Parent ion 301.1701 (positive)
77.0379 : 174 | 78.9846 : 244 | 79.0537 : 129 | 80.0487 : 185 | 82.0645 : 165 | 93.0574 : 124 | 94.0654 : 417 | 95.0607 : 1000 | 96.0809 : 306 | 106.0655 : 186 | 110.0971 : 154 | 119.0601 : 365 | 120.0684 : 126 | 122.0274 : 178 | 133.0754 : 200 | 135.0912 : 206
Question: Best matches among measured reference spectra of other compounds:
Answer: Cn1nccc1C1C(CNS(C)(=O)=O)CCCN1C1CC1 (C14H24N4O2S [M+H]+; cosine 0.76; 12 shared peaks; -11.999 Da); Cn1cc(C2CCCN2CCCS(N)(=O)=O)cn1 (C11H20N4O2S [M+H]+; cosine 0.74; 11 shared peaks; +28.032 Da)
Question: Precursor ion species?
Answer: [M+H]+
Question: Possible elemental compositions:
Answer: C8H19F3N8O (-1.9 ppm), C13H24N4O2S (+2.8 ppm), C20H25Cl (-5.5 ppm); 20 CHNOPSFCl formulas within 10 ppm
Question: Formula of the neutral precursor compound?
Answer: C13H24N4O2S
Question: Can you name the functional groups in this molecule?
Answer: tertiary amine, sulfonamide, piperidine, pyrazole
Question: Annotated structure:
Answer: CN(CC1CCCN(C)C1c1ccnn1C)S(C)(=O)=O
Question: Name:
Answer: N-methyl-N-{[(2R,3S)-1-methyl-2-(1-methyl-1H-pyrazol-5-yl)piperidin-3-yl]methyl}methanesulfonamide
Question: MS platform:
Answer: Bruker timsTOF Pro 2
Question: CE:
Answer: 60 eV
Question: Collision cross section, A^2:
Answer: 164.7
